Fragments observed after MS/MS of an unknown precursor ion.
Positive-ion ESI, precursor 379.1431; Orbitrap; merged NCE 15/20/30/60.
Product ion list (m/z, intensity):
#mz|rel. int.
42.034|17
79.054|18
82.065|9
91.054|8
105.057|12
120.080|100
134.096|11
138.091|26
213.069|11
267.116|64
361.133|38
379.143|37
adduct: [M+H]+
neutral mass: 378.1362
precursor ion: C17H23N4O4S+
fragments: 361.133 C17H21N4O3S+, 267.116 C13H19N2O2S+, 120.080 C8H10N+, 79.054 C6H7+, 42.034 C2H4N+
neutral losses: H2O (water) to 361.133
formula: C17H22N4O4S
rdbe: 9
groups: carboxylic acid; aniline nitrogen; sulfonamide; benzene ring; piperidine; pyrazole
smiles: CN(C)c1cccc(S(=O)(=O)N2CCCC(n3cc(C(=O)O)cn3)C2)c1
